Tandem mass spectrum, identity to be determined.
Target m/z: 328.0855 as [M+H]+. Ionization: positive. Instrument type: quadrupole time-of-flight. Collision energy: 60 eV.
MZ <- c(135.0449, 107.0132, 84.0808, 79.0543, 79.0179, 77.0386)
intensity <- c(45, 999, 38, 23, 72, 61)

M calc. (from [M+H]+): 328.0855 - 1.0073 = 327.0782 Da
Exam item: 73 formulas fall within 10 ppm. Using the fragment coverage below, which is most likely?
C10H14ClN9S +0.3 ppm, 100%
C12H11F2N5O4 +1.0 ppm, 100%
C14H17NO6S +1.7 ppm, 100%
C12H15Cl2N7 +5.0 ppm, 100%
Candidates C14H17NO6S and C12H15Cl2N7 share identical fragment coverage; final call C14H17NO6S (+1.7 ppm, RDBE 7).
Breaking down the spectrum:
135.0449 C8H7O2+, loss of C6H11NO4S
107.0132 C6H3O2+, loss of C8H15NO4S
84.0808 C5H10N+, loss of C9H8O6S
79.0179 C5H3O+, loss of C9H15NO5S
77.0386 C6H5+, loss of C8H13NO6S; phenyl
Structural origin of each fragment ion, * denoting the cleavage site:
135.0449 *c1cccc2c1OCCO2
84.0808 *C1CCC(C)N1*
This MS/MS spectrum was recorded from O1CCOc2cccc(S(=O)(=O)N3C(C)CCC3C(=O)O)c21, which has the formula C14H17NO6S.
